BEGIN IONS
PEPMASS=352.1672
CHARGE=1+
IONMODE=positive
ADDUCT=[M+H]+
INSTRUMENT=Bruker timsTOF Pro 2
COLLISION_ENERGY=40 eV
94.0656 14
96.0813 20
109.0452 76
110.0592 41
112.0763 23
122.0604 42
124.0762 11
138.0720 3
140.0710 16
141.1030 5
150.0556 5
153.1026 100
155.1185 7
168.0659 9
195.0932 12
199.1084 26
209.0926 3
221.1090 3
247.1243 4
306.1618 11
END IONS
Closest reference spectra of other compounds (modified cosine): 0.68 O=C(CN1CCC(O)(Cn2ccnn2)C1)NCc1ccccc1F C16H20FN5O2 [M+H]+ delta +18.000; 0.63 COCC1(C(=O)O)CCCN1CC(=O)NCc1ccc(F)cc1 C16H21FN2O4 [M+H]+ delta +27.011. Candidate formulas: C17H22FN3O4 (+1.4 ppm), C20H21F4N (-3.1 ppm), C18H23F2N3S (+5.3 ppm), C12H20F3N7O2 (-8.9 ppm); 50 CHNOPSFCl formulas within 10 ppm. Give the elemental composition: C17H22FN3O4. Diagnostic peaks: 109.0452 = fluorobenzyl. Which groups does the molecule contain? carboxylic acid; amide; tertiary amine; benzene ring; piperidine; aryl fluoride. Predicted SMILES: CNC(=O)C1CCC(C(=O)O)N(CC(=O)NCc2ccc(F)cc2)C1.
